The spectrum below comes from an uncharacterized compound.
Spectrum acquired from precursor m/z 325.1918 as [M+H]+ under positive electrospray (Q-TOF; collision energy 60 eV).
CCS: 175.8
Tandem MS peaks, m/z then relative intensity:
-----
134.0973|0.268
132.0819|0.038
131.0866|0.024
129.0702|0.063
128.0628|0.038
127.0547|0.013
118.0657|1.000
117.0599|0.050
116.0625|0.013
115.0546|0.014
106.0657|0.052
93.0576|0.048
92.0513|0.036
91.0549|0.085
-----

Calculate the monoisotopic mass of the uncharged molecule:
324.1838
What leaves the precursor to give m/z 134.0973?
C11H13NO2
So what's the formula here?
C20H24N2O2
Structural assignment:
c1cc(CCC(C)NC(=O)C2(O)CCc3ccccc3C2)ccn1
